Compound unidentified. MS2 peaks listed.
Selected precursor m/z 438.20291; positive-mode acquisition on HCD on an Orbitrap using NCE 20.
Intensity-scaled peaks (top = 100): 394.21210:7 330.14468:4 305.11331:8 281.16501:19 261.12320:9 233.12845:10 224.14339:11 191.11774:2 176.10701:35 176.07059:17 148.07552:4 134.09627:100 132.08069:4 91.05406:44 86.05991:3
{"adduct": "[M+H]+", "formula": "C24H27N3O5", "smiles": "O=C(NCC(=O)N1CCc2ccccc2C1)C1CC(O)CN1C(=O)OCc1ccccc1"}
